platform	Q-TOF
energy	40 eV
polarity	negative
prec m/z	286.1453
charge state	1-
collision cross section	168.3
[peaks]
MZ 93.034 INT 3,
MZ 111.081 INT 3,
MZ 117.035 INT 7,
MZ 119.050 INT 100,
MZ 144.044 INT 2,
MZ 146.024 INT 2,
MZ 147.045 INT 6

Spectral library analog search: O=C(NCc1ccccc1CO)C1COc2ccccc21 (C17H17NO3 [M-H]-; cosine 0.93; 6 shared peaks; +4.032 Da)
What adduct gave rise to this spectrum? [M-H]-
MONOISOTOPIC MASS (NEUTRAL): 287.1521
From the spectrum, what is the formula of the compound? C17H21NO3
Which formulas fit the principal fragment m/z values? 147.045 C9H7O2-; 119.050 C8H7O-; 117.035 C8H5O-
Substructures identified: amide, alcohol, benzene ring
Structure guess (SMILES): O=C(NCC1(C2(O)CCC2)CC1)C1COc2ccccc21
Compound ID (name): N-{[1-(1-hydroxycyclobutyl)cyclopropyl]methyl}-2,3-dihydro-1-benzofuran-3-carboxamide
